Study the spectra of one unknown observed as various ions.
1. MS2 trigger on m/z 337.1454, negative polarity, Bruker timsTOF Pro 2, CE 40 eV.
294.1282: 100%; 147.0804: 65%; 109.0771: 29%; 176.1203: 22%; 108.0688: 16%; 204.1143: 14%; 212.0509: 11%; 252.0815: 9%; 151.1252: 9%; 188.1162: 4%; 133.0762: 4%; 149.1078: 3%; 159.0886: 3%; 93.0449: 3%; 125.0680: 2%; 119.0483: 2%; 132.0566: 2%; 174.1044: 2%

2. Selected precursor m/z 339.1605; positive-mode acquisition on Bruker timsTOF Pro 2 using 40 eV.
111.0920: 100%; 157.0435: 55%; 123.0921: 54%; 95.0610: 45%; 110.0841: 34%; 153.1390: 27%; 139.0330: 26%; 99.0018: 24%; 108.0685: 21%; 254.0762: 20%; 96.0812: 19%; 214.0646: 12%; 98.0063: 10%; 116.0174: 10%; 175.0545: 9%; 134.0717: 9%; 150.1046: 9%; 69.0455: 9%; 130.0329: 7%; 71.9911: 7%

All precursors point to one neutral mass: 338.1527 from 337.1454 as [M-H]-; 338.1532 from 339.1605 as [M+H]+.
- Best-fit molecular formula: C14H22N6O2S
- Peak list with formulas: from the [M+H]+ precursor, 157.0435 C6H9N2OS+; 153.1390 C9H17N2+; 139.0330 C6H7N2S+; 111.0920 C6H11N2+; 110.0841 C6H10N2+
- Proposed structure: CC(C)c1cnc(S(=O)(=O)Cc2nnnn2C2CC2)n1C(C)C
